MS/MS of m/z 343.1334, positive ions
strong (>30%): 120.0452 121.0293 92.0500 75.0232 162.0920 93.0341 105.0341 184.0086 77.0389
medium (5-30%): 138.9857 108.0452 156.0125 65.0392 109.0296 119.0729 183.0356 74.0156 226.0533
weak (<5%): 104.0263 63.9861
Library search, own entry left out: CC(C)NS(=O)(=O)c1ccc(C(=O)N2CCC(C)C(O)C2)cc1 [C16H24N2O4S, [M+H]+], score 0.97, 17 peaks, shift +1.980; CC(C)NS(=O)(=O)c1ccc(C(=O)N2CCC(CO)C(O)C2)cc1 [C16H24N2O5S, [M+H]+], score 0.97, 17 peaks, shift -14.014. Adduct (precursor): [M+H]+. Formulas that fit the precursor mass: C16H18N6OS (-0.5 ppm), C16H24ClN2O2P (-0.8 ppm), C15H22N2O5S (+3.5 ppm), C18H19ClN4O (+4.0 ppm), C18H18F4O2 (+5.4 ppm); 73 CHNOPSFCl formulas within 10 ppm. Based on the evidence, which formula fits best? C15H22N2O5S. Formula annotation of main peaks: 162.0920 C10H12NO+; 138.9857 C6H3O2S+; 120.0452 C7H6NO+; 108.0452 C6H6NO+; 105.0341 C7H5O+; 92.0500 C6H6N+; 77.0389 C6H5+; 75.0232 C6H3+. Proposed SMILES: CC(C)NS(=O)(=O)c1ccc(C(=O)NCC(C)(C)C(=O)O)cc1. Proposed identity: 2,2-dimethyl-3-({4-[(propan-2-yl)sulfamoyl]phenyl}formamido)propanoic acid. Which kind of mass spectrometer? Bruker timsTOF Pro 2. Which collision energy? 60 eV. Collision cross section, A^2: 188.0.
